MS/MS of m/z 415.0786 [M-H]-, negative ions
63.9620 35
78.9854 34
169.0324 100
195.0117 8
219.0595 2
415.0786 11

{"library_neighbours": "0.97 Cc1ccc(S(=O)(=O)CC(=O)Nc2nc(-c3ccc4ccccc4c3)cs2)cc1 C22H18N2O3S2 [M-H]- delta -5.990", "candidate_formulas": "C22H19Cl2FN2O (+0.1 ppm), C17H18F2N2O6S (+1.2 ppm), C20H20N2O4S2 (-1.4 ppm), C12H18F6N2O5S (+4.4 ppm); 137 CHNOPSFCl formulas within 5 ppm", "formula": "C20H20N2O4S2", "fragments": "195.0117 C9H7O3S-, 169.0324 C8H9O2S-, 78.9854 CH3O2S-, 63.9620 O2S-", "groups": "amide, sulfone, methoxy, benzene ring, thiazole", "smiles": "COc1ccc(-c2nc(NC(=O)CS(=O)(=O)c3ccc(C)cc3)sc2C)cc1", "instrument": "Orbitrap ID-X", "collision_energy": "merged NCE 20/30/60"}
